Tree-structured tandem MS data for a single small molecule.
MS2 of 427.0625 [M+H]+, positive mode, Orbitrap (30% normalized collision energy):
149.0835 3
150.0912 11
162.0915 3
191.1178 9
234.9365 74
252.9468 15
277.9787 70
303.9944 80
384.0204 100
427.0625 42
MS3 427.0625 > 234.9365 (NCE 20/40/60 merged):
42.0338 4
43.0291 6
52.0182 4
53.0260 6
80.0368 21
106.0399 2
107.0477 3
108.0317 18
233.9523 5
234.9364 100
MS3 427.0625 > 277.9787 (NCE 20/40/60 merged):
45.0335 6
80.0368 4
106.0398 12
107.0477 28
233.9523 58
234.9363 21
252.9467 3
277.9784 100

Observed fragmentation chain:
C16H20IN4O2+ -(C11H16N2O)-> C5H4IN2O+
C16H20IN4O2+ -(C9H11NO)-> C7H9IN3O+
Which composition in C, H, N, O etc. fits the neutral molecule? C16H19IN4O2
Resolved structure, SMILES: COc1ccccc1N1CCN(C(=O)c2c(I)cnn2C)CC1
